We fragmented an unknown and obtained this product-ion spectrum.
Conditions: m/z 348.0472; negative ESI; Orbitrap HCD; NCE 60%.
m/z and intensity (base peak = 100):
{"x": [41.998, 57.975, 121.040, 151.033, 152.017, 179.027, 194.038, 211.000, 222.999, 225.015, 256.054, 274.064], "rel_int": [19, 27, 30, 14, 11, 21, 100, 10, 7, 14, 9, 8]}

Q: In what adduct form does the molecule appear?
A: [M-H]-
Q: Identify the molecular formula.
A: C15H15N3O3S2
Q: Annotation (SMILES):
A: C(Sc1nc2sc(C)c(C)c2c(=O)[nH]1)C(=O)NCc1ccco1
